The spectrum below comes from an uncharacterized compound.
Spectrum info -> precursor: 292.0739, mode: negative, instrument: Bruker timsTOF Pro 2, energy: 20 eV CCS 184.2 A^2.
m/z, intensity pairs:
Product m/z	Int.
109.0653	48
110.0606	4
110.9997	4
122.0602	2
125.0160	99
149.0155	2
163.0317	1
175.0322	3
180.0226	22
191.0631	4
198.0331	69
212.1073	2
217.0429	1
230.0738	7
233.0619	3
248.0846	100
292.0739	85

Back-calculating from [M-H]-, 292.0739 + 1.0073 yields a neutral mass of 293.0812 Da.
43 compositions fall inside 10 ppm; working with C15H16ClNO3 (-2.4 ppm; RDBE 8).
Fragments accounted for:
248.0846 C14H15ClNO-, loss of carbon dioxide (CO2)
198.0331 C9H9ClNO2-, loss of C6H6O
180.0226 C9H7ClNO-, loss of C6H8O2
125.0160 C7H6Cl-, loss of C8H9NO3
109.0653 C7H9O-, loss of C8H6ClNO2
Fragment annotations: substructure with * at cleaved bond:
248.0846 *CN(Cc1ccc(Cl)cc1)C(=O)C1CC=CC1
198.0331 *N(CC(=O)O)Cc1ccc(Cl)cc1
125.0160 *Cc1ccc(Cl)cc1
Compound: O=C(O)CN(Cc1ccc(Cl)cc1)C(=O)C1CC=CC1; Formula: C15H16ClNO3
